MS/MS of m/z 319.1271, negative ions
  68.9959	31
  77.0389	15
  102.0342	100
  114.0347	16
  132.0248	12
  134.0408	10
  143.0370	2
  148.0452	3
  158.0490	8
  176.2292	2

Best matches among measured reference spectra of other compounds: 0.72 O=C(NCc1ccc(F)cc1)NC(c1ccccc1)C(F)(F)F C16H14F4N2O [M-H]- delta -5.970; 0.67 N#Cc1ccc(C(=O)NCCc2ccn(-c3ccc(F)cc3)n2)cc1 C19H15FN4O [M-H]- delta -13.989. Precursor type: [M+HCOO]-. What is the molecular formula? C13H17F3N2O. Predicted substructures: urea, benzene ring, trifluoromethyl. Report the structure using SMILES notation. CCC(C)NC(=O)NC(c1ccccc1)C(F)(F)F. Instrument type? Bruker timsTOF Pro 2. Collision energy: 60 eV. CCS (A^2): 169.3.
